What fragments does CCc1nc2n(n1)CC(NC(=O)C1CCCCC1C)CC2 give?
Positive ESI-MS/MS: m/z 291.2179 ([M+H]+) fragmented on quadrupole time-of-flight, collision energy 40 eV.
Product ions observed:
m/z 78.0345(0.022) 83.0612(0.029) 95.0611(0.041) 97.1018(0.263) 98.0719(0.022) 111.0794(0.049) 112.0871(0.024) 124.0875(0.116) 135.0796(0.024) 138.1031(0.066) 148.0875(0.033) 150.1031(1.000) 167.1298(0.115) 168.1136(0.651) 291.2189(0.114).
